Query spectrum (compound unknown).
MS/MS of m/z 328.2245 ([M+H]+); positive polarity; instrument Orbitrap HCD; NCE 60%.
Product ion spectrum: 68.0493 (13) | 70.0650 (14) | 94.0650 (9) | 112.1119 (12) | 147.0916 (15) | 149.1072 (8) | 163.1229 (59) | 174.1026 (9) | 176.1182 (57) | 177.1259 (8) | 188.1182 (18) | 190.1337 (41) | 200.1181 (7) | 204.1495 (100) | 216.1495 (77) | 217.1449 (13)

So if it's [M+H]+, the molecule itself is 328.2245 - 1.0073 = 327.2172 Da.
Formula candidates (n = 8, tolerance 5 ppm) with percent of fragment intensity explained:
C17H25N7 +0.2 ppm, 100%
C19H28F3N -0.5 ppm, 10%
C14H26FN7O -3.2 ppm, 73%
C16H29F4NO -4.0 ppm, 7%
C16H29N3O4 +4.3 ppm, 27%
The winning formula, C17H25N7, shows a +0.2 ppm deviation and RDBE 9.
My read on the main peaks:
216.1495 C13H18N3+, loss of C4H8N4
204.1495 C12H18N3+, loss of C5H8N4
190.1337 C11H16N3+, loss of C6H10N4
188.1182 C11H14N3+, loss of C6H12N4
176.1182 C10H14N3+, loss of C7H12N4
147.0916 C9H11N2+, loss of C8H15N5
70.0650 C4H8N+, loss of C13H18N6
Result: 2-cyclopropyl-4,5-dimethyl-6-{4-[2-(1H-1,2,3-triazol-1-yl)ethyl]piperazin-1-yl}pyrimidine | C17H25N7 | Cc1nc(C2CC2)nc(N2CCN(CCn3ccnn3)CC2)c1C
